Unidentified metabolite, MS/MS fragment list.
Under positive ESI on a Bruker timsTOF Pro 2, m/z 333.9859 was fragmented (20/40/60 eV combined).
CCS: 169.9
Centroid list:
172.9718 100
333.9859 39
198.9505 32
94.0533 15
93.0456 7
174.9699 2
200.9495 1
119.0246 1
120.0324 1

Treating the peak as [M+H]+ leaves a neutral of 333.9859 - 1.0073 = 332.9786 Da.
The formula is C10H12BrN3O3S (+1.0 ppm, RDBE 6).
Assign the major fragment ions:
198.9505 C6H4BrN2O+, loss of C4H9NO2S
172.9718 C5H6BrN2+, loss of C5H7NO3S
94.0533 C5H6N2+, loss of C5H7BrNO3S
93.0456 C5H5N2+, loss of C5H8BrNO3S
Fragment-to-structure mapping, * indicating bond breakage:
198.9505 *C(=O)Nc1ccncc1Br
172.9718 *Nc1ccncc1Br
94.0533 *Nc1ccncc1*
93.0456 *Nc1ccncc1*
The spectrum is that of 1-(3-bromopyridin-4-yl)-3-(1,1-dioxo-1lambda6-thiolan-3-yl)urea, C10H12BrN3O3S, SMILES O=C(Nc1ccncc1Br)NC1CCS(=O)(=O)C1.
